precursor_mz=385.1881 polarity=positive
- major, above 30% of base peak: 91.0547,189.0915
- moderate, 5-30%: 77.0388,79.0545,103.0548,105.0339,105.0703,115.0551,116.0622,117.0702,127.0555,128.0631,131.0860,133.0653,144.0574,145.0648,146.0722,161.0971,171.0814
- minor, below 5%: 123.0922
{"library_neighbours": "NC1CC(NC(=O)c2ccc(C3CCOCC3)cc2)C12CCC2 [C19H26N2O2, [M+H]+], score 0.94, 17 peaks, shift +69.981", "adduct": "[M+H]+", "neutral_mass": "384.1798", "candidate_formulas": "C17H33FO4S2 (+1.0 ppm), C20H24N4O4 (+2.8 ppm), C14H29ClN4O6 (+8.5 ppm); 81 CHNOPSFCl formulas within 10 ppm", "formula": "C20H24N4O4", "fragments": "189.0915 C12H13O2+, 105.0703 C8H9+, 91.0547 C7H7+", "smiles": "O=C(O)c1cn(C2CCCN(C(=O)c3ccc(C4CCOCC4)cc3)C2)nn1", "instrument": "Bruker timsTOF Pro 2", "collision_energy": "60 eV", "ccs": "202.1"}
